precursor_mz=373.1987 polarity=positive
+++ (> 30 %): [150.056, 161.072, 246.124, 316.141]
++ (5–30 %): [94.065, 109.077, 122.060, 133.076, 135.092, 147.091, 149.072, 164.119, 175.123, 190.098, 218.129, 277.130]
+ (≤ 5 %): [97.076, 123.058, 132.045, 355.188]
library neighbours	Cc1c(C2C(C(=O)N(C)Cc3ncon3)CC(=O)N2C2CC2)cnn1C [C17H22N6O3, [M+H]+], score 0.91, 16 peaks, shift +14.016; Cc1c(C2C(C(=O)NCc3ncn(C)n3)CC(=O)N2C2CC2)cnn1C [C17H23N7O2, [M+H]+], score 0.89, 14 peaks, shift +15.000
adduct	[M+H]+
neutral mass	372.1910
formula	C18H24N6O3
fragments	316.141 C15H18N5O3+; 246.124 C13H16N3O2+; 161.072 C9H9N2O+; 150.056 C8H8NO2+; 133.076 C8H9N2+
groups	amide, lactam, pyrazole
smiles	CCc1nnc(CNC(=O)C2CC(=O)N(C3CC3)C2c2cnn(C)c2C)o1
instrument	Bruker timsTOF Pro 2
collision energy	stepped 20/40/60 eV
ccs	187.8
